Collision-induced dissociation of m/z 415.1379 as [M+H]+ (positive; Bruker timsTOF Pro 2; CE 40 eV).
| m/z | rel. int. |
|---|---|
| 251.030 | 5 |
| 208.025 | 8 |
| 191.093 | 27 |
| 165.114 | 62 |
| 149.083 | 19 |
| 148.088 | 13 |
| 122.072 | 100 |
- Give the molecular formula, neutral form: C19H22N6OS2
- Which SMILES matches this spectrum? Cc1nc(-c2ccc(CCNC(=O)N3CCN(c4ncccn4)CC3)s2)cs1
